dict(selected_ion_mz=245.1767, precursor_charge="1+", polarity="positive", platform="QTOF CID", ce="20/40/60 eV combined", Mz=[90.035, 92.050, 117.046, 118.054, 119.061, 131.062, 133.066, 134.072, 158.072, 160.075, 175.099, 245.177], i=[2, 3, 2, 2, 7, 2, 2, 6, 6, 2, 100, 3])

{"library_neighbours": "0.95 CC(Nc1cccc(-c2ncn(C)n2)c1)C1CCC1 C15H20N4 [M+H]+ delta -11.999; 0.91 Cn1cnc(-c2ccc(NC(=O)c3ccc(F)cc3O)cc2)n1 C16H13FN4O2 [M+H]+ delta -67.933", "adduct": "[M+H]+", "candidate_formulas": "C14H20N4 (+2.6 ppm), C13H25ClN2 (-4.9 ppm), C13H24O4 (+8.0 ppm); 4 CHNOPSFCl formulas within 10 ppm", "formula": "C14H20N4", "fragments": "175.099 C9H11N4+; 158.072 C9H8N3+; 92.050 C6H6N+", "name": "3-(1-methyl-1H-1,2,4-triazol-3-yl)-N-(pentan-3-yl)aniline", "smiles": "CCC(CC)Nc1cccc(-c2ncn(C)n2)c1"}
